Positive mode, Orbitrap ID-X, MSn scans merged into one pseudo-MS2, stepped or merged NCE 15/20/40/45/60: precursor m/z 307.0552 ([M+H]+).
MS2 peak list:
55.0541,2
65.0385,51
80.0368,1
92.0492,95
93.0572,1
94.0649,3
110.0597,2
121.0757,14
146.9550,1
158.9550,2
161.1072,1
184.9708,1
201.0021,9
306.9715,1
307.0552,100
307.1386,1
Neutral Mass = 306.0480
Precursor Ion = C13H16BrN4+
Fragments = 201.0021 C7H10BrN2+, 121.0757 C7H9N2+, 92.0492 C6H6N+, 65.0385 C5H5+
Formula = C13H15BrN4
Rdbe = 8
Groups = tertiary amine, pyridine, pyrazole, aryl bromide
Smiles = N1(Cc2cccnc2)CC(Cn2cc(Br)cn2)C1
